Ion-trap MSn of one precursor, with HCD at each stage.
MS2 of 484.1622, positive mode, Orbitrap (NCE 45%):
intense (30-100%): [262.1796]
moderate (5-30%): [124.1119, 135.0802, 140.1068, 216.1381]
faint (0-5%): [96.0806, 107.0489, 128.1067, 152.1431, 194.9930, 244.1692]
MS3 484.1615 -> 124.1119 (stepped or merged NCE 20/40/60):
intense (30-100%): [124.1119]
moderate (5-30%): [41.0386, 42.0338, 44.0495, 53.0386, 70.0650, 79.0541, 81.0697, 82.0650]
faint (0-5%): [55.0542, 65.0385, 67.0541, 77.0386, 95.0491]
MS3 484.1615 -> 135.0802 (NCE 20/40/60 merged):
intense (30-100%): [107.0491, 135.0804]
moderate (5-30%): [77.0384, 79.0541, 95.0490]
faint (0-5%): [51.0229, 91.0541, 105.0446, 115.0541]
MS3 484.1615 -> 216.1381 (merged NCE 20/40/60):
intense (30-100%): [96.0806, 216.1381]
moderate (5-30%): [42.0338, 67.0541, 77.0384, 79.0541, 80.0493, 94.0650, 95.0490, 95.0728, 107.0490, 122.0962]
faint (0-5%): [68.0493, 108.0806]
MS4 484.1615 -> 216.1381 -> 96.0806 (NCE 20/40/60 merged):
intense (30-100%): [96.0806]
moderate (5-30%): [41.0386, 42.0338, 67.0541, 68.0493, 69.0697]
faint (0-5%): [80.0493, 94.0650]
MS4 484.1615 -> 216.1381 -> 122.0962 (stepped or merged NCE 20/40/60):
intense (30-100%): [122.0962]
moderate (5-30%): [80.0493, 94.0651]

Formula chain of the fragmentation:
C26H30NO4S2+ -(C18H16O4S2)-> C8H14N+
C26H30NO4S2+ -(C17H19NO3S2)-> C9H11O+
C26H30NO4S2+ -(C12H12O3S2)-> C14H18NO+ -(C8H8O)-> C6H10N+
C26H30NO4S2+ -(C12H12O3S2)-> C14H18NO+ -(C6H6O)-> C8H12N+
Adduct	[M]+
Formula	C26H30NO4S2+
Smiles	O=C(OC1C[N+]2(CCCOc3ccccc3)CCC1CC2)C(O)(c1cccs1)c1cccs1
Name	Aclidinium
